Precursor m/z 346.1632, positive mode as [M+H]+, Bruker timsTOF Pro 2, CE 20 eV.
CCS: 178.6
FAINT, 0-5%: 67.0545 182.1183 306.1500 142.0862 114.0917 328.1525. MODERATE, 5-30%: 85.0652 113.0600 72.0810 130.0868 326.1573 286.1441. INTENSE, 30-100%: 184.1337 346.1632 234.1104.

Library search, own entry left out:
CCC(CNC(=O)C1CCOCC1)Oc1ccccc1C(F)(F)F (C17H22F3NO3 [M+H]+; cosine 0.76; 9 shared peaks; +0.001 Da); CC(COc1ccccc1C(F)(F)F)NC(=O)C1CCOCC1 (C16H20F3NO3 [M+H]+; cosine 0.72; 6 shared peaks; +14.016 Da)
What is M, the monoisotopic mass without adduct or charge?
345.1552
Candidate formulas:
C12H26ClF2N5S (-1.8 ppm), C17H22F3NO3 (+2.2 ppm), C17H28ClNO2S (+8.7 ppm), C9H24ClN7O5 (+9.2 ppm); 52 CHNOPSFCl formulas within 10 ppm
Formula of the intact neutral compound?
C17H22F3NO3
Can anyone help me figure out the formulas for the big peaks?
326.1573 C17H22F2NO3+, 286.1441 C17H20NO3+, 234.1104 C11H15F3NO+, 184.1337 C10H18NO2+, 130.0868 C6H12NO2+, 113.0600 C6H9O2+, 85.0652 C5H9O+, 72.0810 C4H10N+
Functional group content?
amide, benzene ring, trifluoromethyl
Annotated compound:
N-{2-[3-(trifluoromethyl)phenoxy]butyl}oxane-4-carboxamide
Putative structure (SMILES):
CCC(CNC(=O)C1CCOCC1)Oc1cccc(C(F)(F)F)c1
